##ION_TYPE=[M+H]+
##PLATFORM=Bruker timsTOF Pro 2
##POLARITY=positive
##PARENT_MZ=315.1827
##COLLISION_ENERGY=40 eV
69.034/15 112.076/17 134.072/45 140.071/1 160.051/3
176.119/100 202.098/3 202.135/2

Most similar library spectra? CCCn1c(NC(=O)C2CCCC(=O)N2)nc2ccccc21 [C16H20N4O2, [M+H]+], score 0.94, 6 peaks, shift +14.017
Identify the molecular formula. C17H22N4O2
Annotate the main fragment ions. 202.098 C11H12N3O+, 176.119 C10H14N3+, 134.072 C7H8N3+, 112.076 C6H10NO+, 69.034 C4H5O+
What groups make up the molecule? amide, lactam, benzene ring, imidazole
Putative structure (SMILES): c1(NC(=O)C2CC(C)CC(=O)N2)nc2ccccc2n1CCC
